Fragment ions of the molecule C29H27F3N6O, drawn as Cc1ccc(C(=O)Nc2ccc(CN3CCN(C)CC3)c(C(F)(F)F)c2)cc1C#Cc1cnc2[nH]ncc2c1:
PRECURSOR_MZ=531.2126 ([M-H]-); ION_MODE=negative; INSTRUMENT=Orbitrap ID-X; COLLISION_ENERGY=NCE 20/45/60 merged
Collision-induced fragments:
strong [over 30%]: 231.079 432.119 531.210
medium [5 to 30%]: 160.019 180.026 200.032 232.087 234.066 263.069 431.111
weak [up to 5%]: 41.998 68.995 199.024 230.071 298.116 403.106
